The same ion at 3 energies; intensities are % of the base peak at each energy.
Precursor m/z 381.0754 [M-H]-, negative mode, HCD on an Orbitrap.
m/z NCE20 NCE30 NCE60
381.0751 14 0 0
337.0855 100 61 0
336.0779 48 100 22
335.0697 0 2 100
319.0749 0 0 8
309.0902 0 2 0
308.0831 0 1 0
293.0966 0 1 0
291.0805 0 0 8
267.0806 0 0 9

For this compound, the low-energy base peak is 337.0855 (C23H13O3-) and the high-energy base peak is 335.0697 (C23H11O3-).
formula	C24H14O5
smiles	c1(O)ccc2c(c1)Oc1cc(O)ccc1C21OC(=O)c2cccc3cccc1c23
name	Resorcinolnaphthalein
